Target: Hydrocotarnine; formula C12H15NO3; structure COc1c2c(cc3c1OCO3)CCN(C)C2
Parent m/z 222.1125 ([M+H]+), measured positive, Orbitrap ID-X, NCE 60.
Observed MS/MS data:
179.070;8
164.046;2
135.080;5
133.064;3
121.064;6
105.069;4
95.049;6
93.069;8
91.054;13
79.054;3
44.049;100
42.034;3
